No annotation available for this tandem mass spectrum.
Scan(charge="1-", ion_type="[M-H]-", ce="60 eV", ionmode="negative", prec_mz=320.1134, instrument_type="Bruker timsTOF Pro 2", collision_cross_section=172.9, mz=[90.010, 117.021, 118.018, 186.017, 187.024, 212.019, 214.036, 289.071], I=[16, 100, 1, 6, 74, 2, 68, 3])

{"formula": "C15H14F3N5", "smiles": "Cc1ccc(CN(C)c2nc(C(F)(F)F)nc3[nH]cnc23)cc1"}
